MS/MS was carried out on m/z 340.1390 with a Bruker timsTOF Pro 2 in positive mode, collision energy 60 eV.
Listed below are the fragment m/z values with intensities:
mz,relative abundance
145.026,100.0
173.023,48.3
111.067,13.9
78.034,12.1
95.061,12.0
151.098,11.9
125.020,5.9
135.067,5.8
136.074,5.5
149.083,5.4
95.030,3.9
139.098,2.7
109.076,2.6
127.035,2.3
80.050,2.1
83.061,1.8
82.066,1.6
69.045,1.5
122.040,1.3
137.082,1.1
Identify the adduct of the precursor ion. [M+H]+
Formula: C15H16F3N5O
Resolved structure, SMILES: N1(C(=O)c2ccc(F)c(C(F)F)c2)CCCC1c1nc(N)n(C)n1
